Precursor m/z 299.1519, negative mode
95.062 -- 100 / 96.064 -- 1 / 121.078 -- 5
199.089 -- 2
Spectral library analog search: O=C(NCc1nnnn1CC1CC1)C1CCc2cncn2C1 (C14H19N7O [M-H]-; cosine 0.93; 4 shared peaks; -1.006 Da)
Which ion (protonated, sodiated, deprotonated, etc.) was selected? [M-H]-
Molecule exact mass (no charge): 300.1586
Which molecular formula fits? C16H20N4O2
How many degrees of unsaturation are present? 9
Substructures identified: amide; benzene ring; pyrazole
Structure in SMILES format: Cc1cc(C)n(C(C)C(=O)NC(C(N)=O)c2ccccc2)n1
Which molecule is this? N-[carbamoyl(phenyl)methyl]-2-(3,5-dimethyl-1H-pyrazol-1-yl)propanamide
Instrument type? Bruker timsTOF Pro 2
Energy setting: 60 eV
CCS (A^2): 174.1
